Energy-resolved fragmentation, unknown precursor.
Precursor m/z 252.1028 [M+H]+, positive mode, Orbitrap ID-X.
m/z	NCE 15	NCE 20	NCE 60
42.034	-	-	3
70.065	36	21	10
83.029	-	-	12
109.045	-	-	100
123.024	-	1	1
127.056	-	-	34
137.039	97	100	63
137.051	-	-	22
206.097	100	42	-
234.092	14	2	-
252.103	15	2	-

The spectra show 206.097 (C12H13FNO+) as the strongest signal at low energy, with 109.045 (C7H6F+) taking its place at high energy.
Q: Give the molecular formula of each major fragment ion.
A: 234.092 C13H13FNO2+, 206.097 C12H13FNO+, 137.039 C8H6FO+, 109.045 C7H6F+, 70.065 C4H8N+
Q: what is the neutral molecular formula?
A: C13H14FNO3
Q: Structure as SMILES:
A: Cc1cc(F)cc(C(=O)NC2(C(=O)O)CCC2)c1
